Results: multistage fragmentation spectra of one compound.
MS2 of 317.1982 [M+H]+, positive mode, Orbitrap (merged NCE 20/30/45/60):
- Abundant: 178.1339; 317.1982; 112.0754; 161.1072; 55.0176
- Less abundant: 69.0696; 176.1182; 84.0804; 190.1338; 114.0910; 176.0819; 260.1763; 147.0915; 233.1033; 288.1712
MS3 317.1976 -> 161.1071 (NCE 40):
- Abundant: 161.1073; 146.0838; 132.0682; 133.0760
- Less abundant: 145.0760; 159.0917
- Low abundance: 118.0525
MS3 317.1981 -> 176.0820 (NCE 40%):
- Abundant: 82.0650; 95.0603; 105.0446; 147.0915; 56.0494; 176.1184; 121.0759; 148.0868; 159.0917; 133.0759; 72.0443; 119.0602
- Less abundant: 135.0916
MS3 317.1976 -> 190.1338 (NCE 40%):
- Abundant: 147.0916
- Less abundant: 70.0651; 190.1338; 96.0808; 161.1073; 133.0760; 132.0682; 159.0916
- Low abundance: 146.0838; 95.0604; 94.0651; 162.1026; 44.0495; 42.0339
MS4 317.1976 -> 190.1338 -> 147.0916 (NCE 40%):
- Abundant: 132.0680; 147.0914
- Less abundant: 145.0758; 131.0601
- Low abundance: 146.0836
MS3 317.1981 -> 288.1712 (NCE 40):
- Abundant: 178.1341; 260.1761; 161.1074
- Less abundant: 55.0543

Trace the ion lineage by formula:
C17H25N4O2+ -(C7H12N2O2)-> C10H13N2+
C17H25N4O2+ -(C8H15NO)-> C9H10N3O+
C17H25N4O2+ -(C6H9NO2)-> C11H16N3+ -(C2H5N)-> C9H11N2+
C17H25N4O2+ -(CH3N)-> C16H22N3O2+
Composition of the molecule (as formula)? C17H24N4O2
Structural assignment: Cc1ccnc(C2CCN(C(=O)C3(C)CCC(=O)NC3)CC2)n1
